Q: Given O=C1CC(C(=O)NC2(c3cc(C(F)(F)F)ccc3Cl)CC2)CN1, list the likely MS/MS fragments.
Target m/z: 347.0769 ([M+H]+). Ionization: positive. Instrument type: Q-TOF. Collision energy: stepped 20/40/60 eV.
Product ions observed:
347.071:97 327.069:118 318.051:89 291.096:339 236.045:999 219.019:113 199.012:158 181.046:271 180.063:292 164.043:387 133.045:120 115.057:79 115.054:71 84.044:197
CCS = 179.0
